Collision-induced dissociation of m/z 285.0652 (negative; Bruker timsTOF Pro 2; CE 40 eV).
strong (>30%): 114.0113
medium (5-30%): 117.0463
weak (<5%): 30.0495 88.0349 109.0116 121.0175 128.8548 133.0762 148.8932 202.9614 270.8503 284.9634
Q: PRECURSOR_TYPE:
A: [M-H]-
Q: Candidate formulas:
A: C12H15ClN2O4 (+1.5 ppm), C10H17ClF2N2OS (+2.3 ppm), C10H20ClFN2S2 (-5.5 ppm), C10H12ClFN6O (-7.1 ppm); 44 CHNOPSFCl formulas within 10 ppm
Q: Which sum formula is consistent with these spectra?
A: C12H15ClN2O4
Q: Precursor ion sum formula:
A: C12H14ClN2O4-
Q: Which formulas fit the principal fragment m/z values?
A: 117.0463 C7H5N2-, 114.0113 C5H5ClN-
Q: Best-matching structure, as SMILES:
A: Cn1cc(Cl)cc1C(=O)N1CCOCC1CC(=O)O
